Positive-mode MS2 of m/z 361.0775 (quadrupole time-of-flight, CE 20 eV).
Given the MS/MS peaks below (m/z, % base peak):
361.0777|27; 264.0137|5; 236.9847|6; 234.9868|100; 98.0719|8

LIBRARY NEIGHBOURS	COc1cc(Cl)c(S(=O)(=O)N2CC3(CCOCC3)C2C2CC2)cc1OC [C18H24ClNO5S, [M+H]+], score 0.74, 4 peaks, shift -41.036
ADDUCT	[M+H]+
FORMULA	C15H17BrN6
SMILES	c1cc(-n2cc(CNCc3cnnn3CC)cn2)ccc1Br
